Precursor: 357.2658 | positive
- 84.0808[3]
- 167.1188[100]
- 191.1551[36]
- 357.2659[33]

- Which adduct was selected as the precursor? [M+H]+
- Elemental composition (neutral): C21H32N4O
- Major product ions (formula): 191.1551 C12H19N2+; 167.1188 C9H15N2O+
- Key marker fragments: 84.0808 = tetrahydropyridinium (piperidine type)
- Output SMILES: CN(c1ccccc1)C1CCN(C(=O)NCC2CCN(C3CC3)C2)CC1
- Instrument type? Bruker timsTOF Pro 2
- Energy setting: 20 eV
- CCS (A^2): 192.9
